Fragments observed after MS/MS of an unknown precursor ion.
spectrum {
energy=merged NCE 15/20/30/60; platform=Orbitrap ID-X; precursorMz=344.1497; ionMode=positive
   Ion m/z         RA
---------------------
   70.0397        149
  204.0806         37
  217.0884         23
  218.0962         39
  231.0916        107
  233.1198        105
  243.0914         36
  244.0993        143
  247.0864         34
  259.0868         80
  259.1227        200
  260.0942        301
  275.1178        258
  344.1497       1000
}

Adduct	[M+H]+
Formula	C20H17N5O
Smiles	CCc1ccc(-c2cc(C(=O)Nn3cnnc3)c3ccccc3n2)cc1
